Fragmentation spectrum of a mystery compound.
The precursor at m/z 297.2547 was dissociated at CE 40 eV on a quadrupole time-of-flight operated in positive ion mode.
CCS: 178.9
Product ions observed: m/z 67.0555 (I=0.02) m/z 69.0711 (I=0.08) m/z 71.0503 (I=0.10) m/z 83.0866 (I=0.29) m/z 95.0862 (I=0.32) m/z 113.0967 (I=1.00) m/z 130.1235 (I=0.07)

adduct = [M+H]+
formula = C17H32N2O2
groups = urea
smiles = CC1CC(C)CC(CNC(=O)NCC2CCOCC2C)C1
name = 3-[(3,5-dimethylcyclohexyl)methyl]-1-[(3-methyloxan-4-yl)methyl]urea
